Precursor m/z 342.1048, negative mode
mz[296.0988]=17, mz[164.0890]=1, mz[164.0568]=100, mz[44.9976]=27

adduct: [M+HCOO]-
formula: C11H15N5O5
neutral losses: CH2O2 (formic acid from the adduct) to 296.0988
np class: Carbohydrates > Nucleosides > Purine nucleos(t)ides
groups: alcohol, methoxy, imidazole, pyrimidine
smiles: COc1nc(N)c2ncn(C3OC(CO)C(O)C3O)c2n1
name: Spongosine
reported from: Vibrio harveyi
instrument: Orbitrap ID-X
collision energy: NCE 20
